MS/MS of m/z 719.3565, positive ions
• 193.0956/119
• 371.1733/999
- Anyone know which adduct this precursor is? [2M+Na]+
- what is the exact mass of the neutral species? 348.1838
- From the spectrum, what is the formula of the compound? C22H24N2O2
- Fragment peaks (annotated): 371.1733 C22H24N2NaO2+; 193.0956 C8H14N2NaO2+
- Groups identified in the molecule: amide, benzene ring
- Identify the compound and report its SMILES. CC(=O)N(C)CC(=O)NCC1CC2c3ccccc3C1c1ccccc12
- MS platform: Bruker timsTOF Pro 2
- Collision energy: stepped 20/40/60 eV
- Collision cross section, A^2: 275.0
